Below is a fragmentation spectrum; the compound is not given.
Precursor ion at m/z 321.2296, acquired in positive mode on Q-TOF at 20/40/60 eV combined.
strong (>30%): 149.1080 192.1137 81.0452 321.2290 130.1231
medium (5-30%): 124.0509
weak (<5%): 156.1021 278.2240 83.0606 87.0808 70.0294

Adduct [M+H]+ -> M = 321.2296 - 1.0073 = 320.2223 Da
Got 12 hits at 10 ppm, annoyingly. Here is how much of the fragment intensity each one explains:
C10H28N10S +1.3 ppm, 62%
C17H28N4O2 +3.4 ppm, 100%
C10H25FN10O +8.2 ppm, 75%
C22H28N2 -9.1 ppm, 59%
C17H28N4O2 accounts for the largest share of fragment intensity and is selected (+3.4 ppm, RDBE 6).
With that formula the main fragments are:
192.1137 C10H14N3O+, loss of C7H15NO
149.1080 C9H13N2+, loss of C8H16N2O2
130.1231 C7H16NO+, loss of C10H13N3O
124.0509 C5H6N3O+, loss of C12H23NO
81.0452 C4H5N2+, loss of C13H24N2O2
These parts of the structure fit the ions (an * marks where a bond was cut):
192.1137 *C(=O)NCc1ccn(C2CCCC2)n1
149.1080 *Cc1ccn(C2CCCC2)n1
130.1231 *N1CCOC(C)(CC)C1
124.0509 *C(=O)NCc1ccn(*)n1
Identified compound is N-[(1-cyclopentyl-1H-pyrazol-3-yl)methyl]-2-ethyl-2-methylmorpholine-4-carboxamide; C17H28N4O2; CCC1(C)CN(C(=O)NCc2ccn(C3CCCC3)n2)CCO1
